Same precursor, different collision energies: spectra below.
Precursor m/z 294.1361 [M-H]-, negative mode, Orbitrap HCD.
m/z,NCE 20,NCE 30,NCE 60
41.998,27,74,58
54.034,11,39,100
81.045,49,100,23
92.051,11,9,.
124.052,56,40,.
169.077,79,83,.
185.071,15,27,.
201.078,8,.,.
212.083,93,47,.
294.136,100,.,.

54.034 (C3H4N-) becomes the base peak at high energy, while 294.136 (C16H16N5O-) holds that role at low energy.
Give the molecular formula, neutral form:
C16H17N5O
Suggested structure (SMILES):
Cn1nccc1C(=O)NCCc1cnn(-c2ccccc2)c1
